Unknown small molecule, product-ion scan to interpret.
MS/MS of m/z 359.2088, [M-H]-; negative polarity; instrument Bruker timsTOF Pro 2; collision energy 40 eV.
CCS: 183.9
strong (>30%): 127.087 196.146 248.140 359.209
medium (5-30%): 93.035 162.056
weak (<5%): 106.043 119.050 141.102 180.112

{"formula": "C19H28N4O3", "smiles": "CN1CCCC1C(=O)N1CCN(C(=O)NCCc2ccc(O)cc2)CC1"}
